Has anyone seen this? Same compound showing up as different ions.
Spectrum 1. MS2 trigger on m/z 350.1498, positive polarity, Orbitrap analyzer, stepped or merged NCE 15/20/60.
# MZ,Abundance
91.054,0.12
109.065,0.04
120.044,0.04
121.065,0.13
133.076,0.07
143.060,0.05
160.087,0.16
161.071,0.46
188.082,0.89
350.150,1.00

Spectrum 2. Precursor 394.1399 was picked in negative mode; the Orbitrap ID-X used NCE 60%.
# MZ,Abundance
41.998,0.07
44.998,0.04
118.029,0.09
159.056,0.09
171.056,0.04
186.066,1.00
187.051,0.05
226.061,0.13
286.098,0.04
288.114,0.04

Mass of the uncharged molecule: 349.1425 from 350.1498 as [M+H]+; 349.1417 from 394.1399 as [M+HCOO]-.
Q: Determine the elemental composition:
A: C20H19N3O3
Q: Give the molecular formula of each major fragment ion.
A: from the [M+HCOO]- precursor, 286.098 C18H12N3O-, 226.061 C12H8N3O2-, 186.066 C10H8N3O-, 171.056 C10H7N2O-, 41.998 CNO-
Q: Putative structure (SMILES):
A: COc1ccccc1CCC(=O)Nc1cnc(-c2cccc(O)c2)nc1
